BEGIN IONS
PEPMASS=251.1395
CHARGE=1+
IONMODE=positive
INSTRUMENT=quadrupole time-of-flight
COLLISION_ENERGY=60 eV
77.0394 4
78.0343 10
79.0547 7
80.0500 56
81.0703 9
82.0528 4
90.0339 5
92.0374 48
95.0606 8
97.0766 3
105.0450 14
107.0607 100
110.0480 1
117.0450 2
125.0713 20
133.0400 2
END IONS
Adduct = [M+H]+
Formula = C13H18N2O3
Groups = amide, phenol, alcohol, pyridine
Smiles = Cc1ccc(NC(=O)C(C)(O)C2CCC2)c(O)n1
